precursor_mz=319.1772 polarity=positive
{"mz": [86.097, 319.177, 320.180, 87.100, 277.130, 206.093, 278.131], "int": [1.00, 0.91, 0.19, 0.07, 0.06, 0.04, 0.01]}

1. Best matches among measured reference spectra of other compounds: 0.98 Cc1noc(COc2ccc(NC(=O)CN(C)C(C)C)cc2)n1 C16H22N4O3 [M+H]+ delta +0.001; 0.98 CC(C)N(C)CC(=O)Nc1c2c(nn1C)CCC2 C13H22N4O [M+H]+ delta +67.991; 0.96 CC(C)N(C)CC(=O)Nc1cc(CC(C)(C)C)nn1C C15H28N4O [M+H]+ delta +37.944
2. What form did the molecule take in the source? [M+H]+
3. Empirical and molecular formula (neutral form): C16H22N4O3
4. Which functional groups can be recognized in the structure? amide; tertiary amine; benzene ring
5. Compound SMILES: Cc1nc(COc2ccc(NC(=O)CN(C)C(C)C)cc2)no1
6. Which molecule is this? 2-[methyl(propan-2-yl)amino]-N-{4-[(5-methyl-1,2,4-oxadiazol-3-yl)methoxy]phenyl}acetamide
7. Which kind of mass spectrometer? Bruker timsTOF Pro 2
8. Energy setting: 20 eV
9. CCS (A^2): 182.9
